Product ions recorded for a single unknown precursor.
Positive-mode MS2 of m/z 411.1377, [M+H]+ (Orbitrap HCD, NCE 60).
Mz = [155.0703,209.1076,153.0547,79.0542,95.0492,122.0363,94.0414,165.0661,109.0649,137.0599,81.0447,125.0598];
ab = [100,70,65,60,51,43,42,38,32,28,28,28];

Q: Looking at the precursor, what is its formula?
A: C22H23N2O4S+
Q: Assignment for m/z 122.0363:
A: C7H6O2+
Q: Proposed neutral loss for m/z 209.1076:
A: C8H10O4S
Q: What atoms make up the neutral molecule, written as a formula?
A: C22H22N2O4S
Q: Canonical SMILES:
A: COc1ccc(S(=O)(=O)N2CCN=C2Cc2cccc3ccccc23)cc1OC
